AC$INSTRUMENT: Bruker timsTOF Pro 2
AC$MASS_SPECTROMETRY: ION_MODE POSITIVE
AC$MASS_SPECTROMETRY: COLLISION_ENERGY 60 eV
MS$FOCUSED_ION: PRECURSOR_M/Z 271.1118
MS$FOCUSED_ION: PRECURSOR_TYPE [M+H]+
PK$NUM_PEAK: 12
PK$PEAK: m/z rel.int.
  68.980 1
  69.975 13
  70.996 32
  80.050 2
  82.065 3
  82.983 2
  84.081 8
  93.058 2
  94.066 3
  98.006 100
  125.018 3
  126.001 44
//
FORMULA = C12H18N2O3S
SMILES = Cc1cc(C(=O)N2CC(CO)OC(C)(C)C2)ns1
